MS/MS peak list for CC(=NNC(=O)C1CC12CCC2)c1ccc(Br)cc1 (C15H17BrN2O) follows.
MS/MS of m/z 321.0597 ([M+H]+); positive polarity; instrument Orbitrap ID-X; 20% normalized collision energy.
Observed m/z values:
strong (>30%)	195.9755 [C8H7BrN+]	238.9813 [C9H8BrN2O+]	321.0594 [C15H18BrN2O+]
medium (5-30%)	81.0698 [C6H9+]	107.0491 [C7H7O+]	109.0647 [C7H9O+]	124.0756 [C7H10NO+]	126.0912 [C7H12NO+]	197.9912 [C8H9BrN+]	213.0022 [C8H10BrN2+]	293.0283 [C13H14BrN2O+]
weak (<5%)	79.0541 [C6H7+]	82.0650 [C5H8N+]	96.0443 [C5H6NO+]	250.0223
